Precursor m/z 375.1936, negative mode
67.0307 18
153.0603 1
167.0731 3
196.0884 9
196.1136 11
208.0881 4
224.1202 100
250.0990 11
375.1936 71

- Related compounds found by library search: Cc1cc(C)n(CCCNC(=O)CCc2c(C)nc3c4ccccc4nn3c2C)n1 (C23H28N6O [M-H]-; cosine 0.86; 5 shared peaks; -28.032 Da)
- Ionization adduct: [M-H]-
- What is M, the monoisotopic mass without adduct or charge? 376.2012
- What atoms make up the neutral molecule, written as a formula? C21H24N6O
- Please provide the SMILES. Cc1nc2c3ccccc3nn2c(C)c1CCC(=O)NC(C)Cn1cccn1
- Which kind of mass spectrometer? Bruker timsTOF Pro 2
- Which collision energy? 20/40/60 eV combined
- CCS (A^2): 188.9
